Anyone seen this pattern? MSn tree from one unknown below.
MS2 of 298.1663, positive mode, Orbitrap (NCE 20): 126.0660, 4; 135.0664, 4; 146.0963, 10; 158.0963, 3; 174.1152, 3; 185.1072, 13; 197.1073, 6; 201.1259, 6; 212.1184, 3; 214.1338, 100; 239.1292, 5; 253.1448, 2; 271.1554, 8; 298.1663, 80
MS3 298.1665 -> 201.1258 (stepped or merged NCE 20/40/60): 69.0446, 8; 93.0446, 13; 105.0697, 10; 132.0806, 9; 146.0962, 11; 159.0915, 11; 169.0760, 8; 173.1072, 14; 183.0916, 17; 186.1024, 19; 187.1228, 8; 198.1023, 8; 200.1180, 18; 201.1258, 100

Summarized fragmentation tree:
C16H20N5O+ -(C4H5N2O)-> C12H15N3+
adduct: [M+H]+
formula: C16H19N5O
smiles: n1cc(NCc2noc(C)n2)c(C)n1-c1cc(C)ccc1C
